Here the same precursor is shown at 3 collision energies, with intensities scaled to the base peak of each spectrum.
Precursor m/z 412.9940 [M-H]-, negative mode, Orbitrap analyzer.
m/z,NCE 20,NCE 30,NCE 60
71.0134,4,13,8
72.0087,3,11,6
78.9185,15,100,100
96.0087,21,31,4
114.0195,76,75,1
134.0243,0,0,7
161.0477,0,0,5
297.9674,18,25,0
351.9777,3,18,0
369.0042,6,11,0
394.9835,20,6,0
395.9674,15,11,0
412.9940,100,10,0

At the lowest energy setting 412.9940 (C16H12BrF2N2O4-) is the base peak; at the highest, 78.9185 (Br-) is.
FORMULA: C16H13BrF2N2O4
SMILES: NC(CC(=O)Nc1ccc(Oc2cc(F)c(F)cc2Br)cc1)C(=O)O
